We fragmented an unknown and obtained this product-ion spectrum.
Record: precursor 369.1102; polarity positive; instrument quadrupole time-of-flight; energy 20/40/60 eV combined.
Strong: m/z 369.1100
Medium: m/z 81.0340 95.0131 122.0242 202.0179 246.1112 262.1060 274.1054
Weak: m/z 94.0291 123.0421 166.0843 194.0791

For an [M+H]+ ion, the uncharged species has mass 369.1102 - 1.0073 = 368.1029 Da.
Of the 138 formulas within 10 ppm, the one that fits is C14H19F3N2O4S (+3.2 ppm, RDBE 5).
Annotated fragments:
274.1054 C13H15F3NO2+, loss of CH5NO2S
262.1060 C12H15F3NO2+, loss of C2H5NO2S
202.0179 C7H8NO4S+, loss of C7H12F3N
122.0242 C6H4NO2+, loss of C8H16F3NO2S
95.0131 C5H3O2+, loss of C9H17F3N2O2S
81.0340 C5H5O+, loss of C9H15F3N2O3S
Q: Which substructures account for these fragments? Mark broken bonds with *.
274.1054 *Cc1ccc(C(=O)N2CCC(CC(F)(F)F)CC2)o1
262.1060 *c1ccc(C(=O)N2CCC(CC(F)(F)F)CC2)o1
202.0179 *C(=O)c1ccc(CNS(C)(=O)=O)o1
122.0242 *NCc1ccc(C(*)=O)o1
The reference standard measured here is N-({5-[4-(2,2,2-trifluoroethyl)piperidine-1-carbonyl]furan-2-yl}methyl)methanesulfonamide, C14H19F3N2O4S, CS(=O)(=O)NCc1ccc(C(=O)N2CCC(CC(F)(F)F)CC2)o1.
